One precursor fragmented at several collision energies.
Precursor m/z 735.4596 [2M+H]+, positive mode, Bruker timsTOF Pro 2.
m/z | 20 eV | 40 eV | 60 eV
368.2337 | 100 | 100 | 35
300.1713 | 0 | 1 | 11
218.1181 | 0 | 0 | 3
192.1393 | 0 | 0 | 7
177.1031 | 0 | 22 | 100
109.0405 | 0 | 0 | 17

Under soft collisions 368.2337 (C22H30N3O2+) leads; under hard collisions 177.1031 (C10H13N2O+) leads.
1. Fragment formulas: 368.2337 C22H30N3O2+; 300.1713 C17H22N3O2+; 177.1031 C10H13N2O+; 109.0405 C5H5N2O+
2. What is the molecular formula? C22H29N3O2
3. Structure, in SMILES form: Cc1c(C(=O)N2CCC(COc3ccccc3)CC2)cnn1C1CCCC1
